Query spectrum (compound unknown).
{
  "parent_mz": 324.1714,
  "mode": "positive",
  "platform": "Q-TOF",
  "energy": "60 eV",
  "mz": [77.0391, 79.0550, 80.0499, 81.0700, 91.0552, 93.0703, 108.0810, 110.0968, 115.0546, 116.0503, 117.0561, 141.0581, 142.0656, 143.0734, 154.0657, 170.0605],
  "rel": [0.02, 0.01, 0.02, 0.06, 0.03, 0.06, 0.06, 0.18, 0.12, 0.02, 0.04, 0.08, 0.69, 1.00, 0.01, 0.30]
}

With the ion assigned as [M+H]+, the free molecule has mass 324.1714 - 1.0073 = 323.1641.
Within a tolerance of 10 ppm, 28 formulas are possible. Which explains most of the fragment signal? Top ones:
C19H21N3O2 +2.3 ppm, 96%
C9H22FN9OS -3.3 ppm, 92%
C9H19F2N9O2 +3.5 ppm, 92%
C14H22ClN7 +5.0 ppm, 96%
C12H18FN9O +7.1 ppm, 96%
Tie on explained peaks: C19H21N3O2 vs C14H22ClN7. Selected C19H21N3O2 at +2.3 ppm, RDBE 11.
Taking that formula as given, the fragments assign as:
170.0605 C11H8NO+, loss of C8H14N2O
143.0734 C10H9N+, loss of C9H13N2O2
142.0656 C10H8N+, loss of C9H14N2O2
141.0581 C10H7N+, loss of C9H15N2O2
117.0561 C8H7N+, loss of C11H15N2O2
110.0968 C7H12N+, loss of C12H10N2O2
108.0810 C7H10N+, loss of C12H12N2O2
93.0703 C7H9+, loss of C12H13N3O2
81.0700 C6H9+, loss of C13H13N3O2
Possible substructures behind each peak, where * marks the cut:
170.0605 *C(=O)Cc1cccc2ncccc12
143.0734 *Cc1cccc2ncccc12
142.0656 *Cc1cccc2ncccc12
141.0581 *Cc1cccc2ncccc12
This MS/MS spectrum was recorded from NC(=O)C12CCCC1CN(C(=O)Cc1cccc3ncccc13)C2, which has the formula C19H21N3O2.
